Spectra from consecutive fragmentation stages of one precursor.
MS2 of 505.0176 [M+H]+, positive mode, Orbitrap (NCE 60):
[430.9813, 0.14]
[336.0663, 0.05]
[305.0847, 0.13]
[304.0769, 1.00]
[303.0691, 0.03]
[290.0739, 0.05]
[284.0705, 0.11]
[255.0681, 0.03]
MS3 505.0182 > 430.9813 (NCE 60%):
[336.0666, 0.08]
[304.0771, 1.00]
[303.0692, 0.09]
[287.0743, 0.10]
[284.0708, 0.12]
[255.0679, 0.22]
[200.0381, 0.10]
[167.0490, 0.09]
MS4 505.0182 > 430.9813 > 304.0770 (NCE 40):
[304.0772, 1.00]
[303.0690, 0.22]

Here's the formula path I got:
C17H16F2IN4O4+ -(C3H6O2)-> C14H10F2IN4O2+ -(I)-> C14H10F2N4O2+
1. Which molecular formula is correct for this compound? C17H15F2IN4O4
2. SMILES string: Cn1c(=O)c(F)c(Nc2ccc(I)cc2F)c2c(=O)n(CC(O)CO)cnc21
